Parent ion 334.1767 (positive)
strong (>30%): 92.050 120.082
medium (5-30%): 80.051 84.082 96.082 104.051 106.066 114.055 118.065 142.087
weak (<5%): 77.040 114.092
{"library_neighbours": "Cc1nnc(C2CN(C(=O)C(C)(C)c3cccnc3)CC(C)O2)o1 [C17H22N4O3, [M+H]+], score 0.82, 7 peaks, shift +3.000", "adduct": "[M+H]+", "candidate_formulas": "C17H23N3O4 (+1.7 ppm), C18H19N7 (-2.3 ppm), C15H25F2N3OS (+2.4 ppm), C12H24ClN7O2 (+4.3 ppm); 32 CHNOPSFCl formulas within 10 ppm", "formula": "C17H23N3O4", "fragments": "142.087 C7H12NO2+, 120.082 C8H10N+, 106.066 C7H8N+, 96.082 C6H10N+, 92.050 C6H6N+", "smiles": "c1ncccc1C(C)(C)C(=O)NC1CCCCN(CC(=O)O)C1=O", "instrument": "Bruker timsTOF Pro 2", "collision_energy": "60 eV", "ccs": "175.5"}
